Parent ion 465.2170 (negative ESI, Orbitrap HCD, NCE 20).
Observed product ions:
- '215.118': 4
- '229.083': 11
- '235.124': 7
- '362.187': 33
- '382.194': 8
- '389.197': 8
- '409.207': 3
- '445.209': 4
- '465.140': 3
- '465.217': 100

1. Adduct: [M-H]-
2. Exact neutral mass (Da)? 466.2241
3. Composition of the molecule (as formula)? C23H27FN8O2
4. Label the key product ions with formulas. 445.209 C23H25N8O2-, 229.083 C10H9N6O-
5. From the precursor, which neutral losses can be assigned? FH (hydrogen fluoride) to 445.209
6. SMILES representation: O=C(Nc1ccc(F)c(NC(=O)C2CCCCC2)c1)C1CCN(c2ccc3nnnn3n2)CC1
